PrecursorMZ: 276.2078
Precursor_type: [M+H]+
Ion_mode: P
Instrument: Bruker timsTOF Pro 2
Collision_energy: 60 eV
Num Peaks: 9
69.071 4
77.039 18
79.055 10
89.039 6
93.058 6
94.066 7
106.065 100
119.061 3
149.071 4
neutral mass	275.1998
fragments	149.071 C8H9N2O+; 106.065 C7H8N+; 94.066 C6H8N+; 93.058 C6H7N+; 89.039 C7H5+; 79.055 C6H7+; 77.039 C6H5+; 69.071 C5H9+
formula	C16H25N3O
smiles	CC1CCCCC1CNc1ccc(CNC(N)=O)cc1
